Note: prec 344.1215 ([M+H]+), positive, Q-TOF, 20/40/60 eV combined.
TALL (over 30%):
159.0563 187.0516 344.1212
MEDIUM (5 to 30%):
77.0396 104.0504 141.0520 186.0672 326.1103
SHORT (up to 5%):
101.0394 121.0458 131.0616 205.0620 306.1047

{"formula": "C18H15F2N3O2", "smiles": "Cn1nc(C(=O)NCCc2cc(F)cc(F)c2)c(=O)c2ccccc21"}
